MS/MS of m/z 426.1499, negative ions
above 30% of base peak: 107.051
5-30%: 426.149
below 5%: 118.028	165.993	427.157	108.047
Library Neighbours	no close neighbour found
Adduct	[M-H]-
Candidate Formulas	C22H25N3O4S (+1.4 ppm), C10H25F4N9OS2 (+2.8 ppm), C25H21F4NO (+2.9 ppm); 166 CHNOPSFCl formulas within 10 ppm
Formula	C22H25N3O4S
Fragments	107.051 C7H7O-
Rdbe	12
Smiles	c1cc(C#N)ccc1S(=O)(=O)N1CCC(C(=O)NCCOc2ccc(C)cc2)CC1
Instrument	Bruker timsTOF Pro 2
Collision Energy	20 eV
Ccs	200.1
